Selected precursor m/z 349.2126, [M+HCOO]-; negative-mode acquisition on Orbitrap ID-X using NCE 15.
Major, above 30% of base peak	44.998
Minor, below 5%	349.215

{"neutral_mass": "304.2151", "formula": "C18H28N2O2", "smiles": "Cc1ccccc1C(C)(C)CNC(=O)NC1CCCOCC1"}
